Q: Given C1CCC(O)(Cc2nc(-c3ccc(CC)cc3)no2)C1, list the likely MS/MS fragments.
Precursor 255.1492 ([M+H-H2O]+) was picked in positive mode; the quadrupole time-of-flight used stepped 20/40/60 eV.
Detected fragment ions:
s [over 30%]: m/z 79.0547 [C6H7+], 81.0703 [C6H9+], 147.0924 [C9H11N2+], 255.1498 [C16H19N2O+]
m [5 to 30%]: m/z 77.0394 [C6H5+], 103.0547 [C8H7+], 105.0706 [C8H9+], 227.1178 [C14H15N2O+]
w [up to 5%]: m/z 109.0653, 173.0715 [C10H9N2O+]
Collision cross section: 168.1
